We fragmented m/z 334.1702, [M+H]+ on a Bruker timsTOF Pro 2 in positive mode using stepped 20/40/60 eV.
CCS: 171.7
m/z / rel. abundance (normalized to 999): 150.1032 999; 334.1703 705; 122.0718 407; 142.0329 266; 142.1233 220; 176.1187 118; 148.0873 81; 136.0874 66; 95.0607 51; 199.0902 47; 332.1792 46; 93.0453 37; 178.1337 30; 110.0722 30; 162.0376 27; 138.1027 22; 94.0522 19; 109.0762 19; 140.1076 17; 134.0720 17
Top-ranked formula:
C16H23N5OS
Can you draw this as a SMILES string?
COCc1nc(CN2CCCN(c3ccc(C)nn3)CC2)cs1
